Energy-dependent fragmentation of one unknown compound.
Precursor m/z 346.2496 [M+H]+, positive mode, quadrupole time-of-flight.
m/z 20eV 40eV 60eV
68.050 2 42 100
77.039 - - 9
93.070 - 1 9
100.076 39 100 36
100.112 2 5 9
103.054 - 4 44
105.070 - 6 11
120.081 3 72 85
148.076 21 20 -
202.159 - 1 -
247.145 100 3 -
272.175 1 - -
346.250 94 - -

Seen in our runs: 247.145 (C14H19N2O2+) tops the low-energy scan, 68.050 (C4H6N+) tops the high-energy scan.
FRAGMENTS	247.145 C14H19N2O2+; 148.076 C9H10NO+; 120.081 C8H10N+; 105.070 C8H9+; 103.054 C8H7+; 100.076 C5H10NO+; 68.050 C4H6N+
FORMULA	C20H31N3O2
SMILES	COC1CNC(C(=O)NCC(c2ccccc2)N2CCC(C)CC2)C1
